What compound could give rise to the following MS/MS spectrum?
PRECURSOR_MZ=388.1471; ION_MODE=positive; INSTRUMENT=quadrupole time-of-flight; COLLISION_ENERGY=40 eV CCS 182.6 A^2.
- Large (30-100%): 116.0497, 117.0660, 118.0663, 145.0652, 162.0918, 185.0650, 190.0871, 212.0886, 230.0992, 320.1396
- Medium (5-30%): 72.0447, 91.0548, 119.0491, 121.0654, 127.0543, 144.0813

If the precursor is [M+H]+, then M = 388.1471 - 1.0073 = 387.1398 Da.
At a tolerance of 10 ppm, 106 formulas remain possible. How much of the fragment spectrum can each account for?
C13H19F2N9OS -0.8 ppm, 100%
C20H19F2N3O3 +1.0 ppm, 100%
C17H20F3N3O4 -2.0 ppm, 100%
C15H20ClF2N7O +3.2 ppm, 100%
No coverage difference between C20H19F2N3O3 and C17H20F3N3O4 was observed; formula = C20H19F2N3O3 (+1.0 ppm, RDBE 12).
Assign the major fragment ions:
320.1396 C19H18N3O2+, loss of CH2F2O
230.0992 C11H14F2NO2+, loss of C9H6N2O
212.0886 C11H12F2NO+, loss of C9H8N2O2
185.0650 C9H9F2NO+, loss of C11H11N2O2
162.0918 C10H12NO+, loss of C10H8F2N2O2
145.0652 C10H9O+, loss of C10H11F2N3O2
119.0491 C8H7O+, loss of C12H13F2N3O2
117.0660 C4H9N2O2+, loss of C16H11F2NO
116.0497 C8H6N+, loss of C12H14F2N2O3
Explained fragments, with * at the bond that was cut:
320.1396 *c1cccc(C2CN(C(=O)NCc3cccc(C#N)c3)CCO2)c1
230.0992 *N1CCOC(c2cccc(OC(F)F)c2)C1
162.0918 *c1cccc(C2CN(*)CCO2)c1
116.0497 *Cc1cccc(C#N)c1
All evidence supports C20H19F2N3O3 with the connectivity N#Cc1cccc(CNC(=O)N2CCOC(c3cccc(OC(F)F)c3)C2)c1.
